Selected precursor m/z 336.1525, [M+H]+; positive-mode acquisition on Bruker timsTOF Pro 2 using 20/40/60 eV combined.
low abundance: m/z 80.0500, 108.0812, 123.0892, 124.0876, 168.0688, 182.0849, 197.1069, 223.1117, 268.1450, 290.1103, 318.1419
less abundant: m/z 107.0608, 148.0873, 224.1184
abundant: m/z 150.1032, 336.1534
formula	C17H19F2N3O2
neutral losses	H2O (water) to 318.1419
name	2-[3-(difluoromethoxy)phenyl]-4-(4,5-dimethylpyrimidin-2-yl)morpholine
smiles	Cc1cnc(N2CCOC(c3cccc(OC(F)F)c3)C2)nc1C
